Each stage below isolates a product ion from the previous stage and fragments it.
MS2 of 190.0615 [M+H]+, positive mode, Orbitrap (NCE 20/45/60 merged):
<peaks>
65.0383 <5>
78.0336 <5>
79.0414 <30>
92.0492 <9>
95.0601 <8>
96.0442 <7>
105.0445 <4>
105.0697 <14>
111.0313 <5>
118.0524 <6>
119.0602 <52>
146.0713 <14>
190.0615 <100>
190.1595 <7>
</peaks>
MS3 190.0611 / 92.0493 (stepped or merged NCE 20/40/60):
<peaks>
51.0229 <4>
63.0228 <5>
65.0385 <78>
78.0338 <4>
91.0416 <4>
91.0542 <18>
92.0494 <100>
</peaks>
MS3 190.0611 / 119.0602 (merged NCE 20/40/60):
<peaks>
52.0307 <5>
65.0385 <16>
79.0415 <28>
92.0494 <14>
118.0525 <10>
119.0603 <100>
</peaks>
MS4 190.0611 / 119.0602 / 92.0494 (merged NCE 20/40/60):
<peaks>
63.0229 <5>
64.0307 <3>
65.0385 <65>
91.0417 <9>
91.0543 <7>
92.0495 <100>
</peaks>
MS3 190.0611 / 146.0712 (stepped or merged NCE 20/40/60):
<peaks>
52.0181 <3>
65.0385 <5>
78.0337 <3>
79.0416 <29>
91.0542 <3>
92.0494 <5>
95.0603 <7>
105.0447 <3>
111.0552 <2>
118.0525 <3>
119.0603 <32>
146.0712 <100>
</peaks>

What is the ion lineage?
C9H8N3O2+, minus CO2 gives C8H8N3+
Formula: C9H7N3O2
Smiles: O=C(O)c1ccn(-c2ccncc2)n1
